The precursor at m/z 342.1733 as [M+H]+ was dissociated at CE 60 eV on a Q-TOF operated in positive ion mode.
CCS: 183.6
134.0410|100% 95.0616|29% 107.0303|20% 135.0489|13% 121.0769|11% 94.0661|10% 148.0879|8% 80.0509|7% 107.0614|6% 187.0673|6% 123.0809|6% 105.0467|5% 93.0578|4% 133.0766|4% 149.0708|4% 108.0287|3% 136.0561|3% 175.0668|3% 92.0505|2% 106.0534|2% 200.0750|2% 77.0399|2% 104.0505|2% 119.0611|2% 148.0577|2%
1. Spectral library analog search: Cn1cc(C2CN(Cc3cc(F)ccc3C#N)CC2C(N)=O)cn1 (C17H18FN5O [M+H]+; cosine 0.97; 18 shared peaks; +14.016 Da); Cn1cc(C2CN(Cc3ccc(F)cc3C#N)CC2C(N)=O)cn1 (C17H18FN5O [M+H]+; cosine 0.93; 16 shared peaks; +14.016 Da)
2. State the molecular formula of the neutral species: C18H20FN5O
3. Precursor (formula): C18H21FN5O+
4. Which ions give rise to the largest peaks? 135.0489 C8H6FN+, 134.0410 C8H5FN+, 107.0303 C7H4F+
5. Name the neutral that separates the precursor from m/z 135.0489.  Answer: C10H15N4O
6. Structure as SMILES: CNC(=O)C1CN(Cc2cc(F)ccc2C#N)CC1c1cnn(C)c1
